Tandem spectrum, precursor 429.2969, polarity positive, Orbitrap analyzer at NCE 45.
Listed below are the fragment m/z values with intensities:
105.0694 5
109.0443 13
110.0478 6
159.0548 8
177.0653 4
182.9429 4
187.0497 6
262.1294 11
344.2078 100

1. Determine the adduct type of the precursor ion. [M+H]+
2. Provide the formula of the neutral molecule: C23H36N6O2
3. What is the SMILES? CC1CN(C2CCCCC2)c2nc3c(c(=O)n(CCN4CCCCC4)c(=O)n3C)n2C1
